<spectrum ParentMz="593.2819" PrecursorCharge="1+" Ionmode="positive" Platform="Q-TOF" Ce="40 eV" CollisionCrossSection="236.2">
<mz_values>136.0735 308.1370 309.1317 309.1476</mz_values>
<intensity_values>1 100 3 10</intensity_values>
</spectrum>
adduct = [2M+Na]+
formula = C16H19N3O2
fragments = 308.1370 C16H19N3NaO2+
groups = amide; methoxy; pyridine
smiles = COc1c(C)cnc(CN(C)C(=O)c2ccccn2)c1C
